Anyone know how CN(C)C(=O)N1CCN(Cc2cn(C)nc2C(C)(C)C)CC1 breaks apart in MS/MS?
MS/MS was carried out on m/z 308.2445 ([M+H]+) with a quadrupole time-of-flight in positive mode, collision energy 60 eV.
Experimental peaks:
109.077	100	C6H9N2+
97.076	52	C5H9N2+
151.124	41	C9H15N2+
123.092	15	C7H11N2+
136.100	8	C8H12N2+
135.092	6	C8H11N2+
121.076	6	C7H9N2+
95.061	6	C5H7N2+
94.066	5
82.065	4	C5H8N+
80.050	3	C5H6N+
95.072	3
108.081	2	C7H10N+
Ion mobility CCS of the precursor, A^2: 178.0
